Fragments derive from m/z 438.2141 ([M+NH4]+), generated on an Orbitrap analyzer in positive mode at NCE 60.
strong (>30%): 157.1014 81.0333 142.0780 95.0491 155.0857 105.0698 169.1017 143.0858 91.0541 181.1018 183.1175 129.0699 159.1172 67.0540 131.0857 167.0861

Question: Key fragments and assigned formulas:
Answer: 143.0858 C11H11+, 142.0780 C11H10+, 129.0699 C10H9+, 105.0698 C8H9+, 95.0491 C6H7O+, 91.0541 C7H7+, 81.0333 C5H5O+, 67.0540 C5H7+
Question: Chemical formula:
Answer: C22H28O8
Question: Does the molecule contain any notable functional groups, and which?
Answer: ester, lactone, alcohol, furan, epoxide
Question: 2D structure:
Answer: CC(=O)OCC12C(O)CC(C)C3(CC(c4ccoc4)OC3=O)C1CC(O)CC21CO1
Question: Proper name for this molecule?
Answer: Teumarin
Question: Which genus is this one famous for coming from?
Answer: Teucrium
